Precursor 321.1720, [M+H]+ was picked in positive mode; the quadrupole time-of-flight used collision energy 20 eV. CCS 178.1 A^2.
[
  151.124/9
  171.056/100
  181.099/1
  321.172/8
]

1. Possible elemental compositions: C16H21FN4O2 (-0.4 ppm), C19H20N4O (+3.2 ppm), C14H20F4N4 (+7.2 ppm), C8H22F2N6O5 (+8.6 ppm); 28 CHNOPSFCl formulas within 10 ppm
2. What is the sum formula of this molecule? C19H20N4O
3. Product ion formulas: 171.056 C10H7N2O+; 151.124 C9H15N2+
4. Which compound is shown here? 1-(3-phenyl-1H-pyrazole-4-carbonyl)-4-(1H-pyrrol-1-yl)piperidine
5. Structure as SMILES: O=C(c1c[nH]nc1-c1ccccc1)N1CCC(n2cccc2)CC1
